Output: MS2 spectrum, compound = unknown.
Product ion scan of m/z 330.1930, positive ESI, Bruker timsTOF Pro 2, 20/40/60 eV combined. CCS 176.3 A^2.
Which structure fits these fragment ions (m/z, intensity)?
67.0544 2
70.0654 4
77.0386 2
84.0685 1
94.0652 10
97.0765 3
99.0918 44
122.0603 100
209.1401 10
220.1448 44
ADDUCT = [M+H]+
FORMULA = C17H23N5O2
SMILES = c1c(C)[nH]c(C(=O)N2CCN(C)C(c3nc(C4CC4)no3)C2)c1C
